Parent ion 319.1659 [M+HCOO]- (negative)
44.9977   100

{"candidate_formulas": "C11H23ClN6 (+1.5 ppm), C16H22N2O2 (-1.6 ppm), C11H22F4N2O (+3.2 ppm), C9H19FN8O (+4.1 ppm), C9H22N8S (-4.1 ppm)", "formula": "C16H22N2O2", "rdbe": "7", "groups": "amide, lactam, benzene ring", "smiles": "C1C(=O)NCCC1C(=O)NCCc1c(C)cccc1C", "instrument": "Orbitrap ID-X", "collision_energy": "60% (normalized)"}
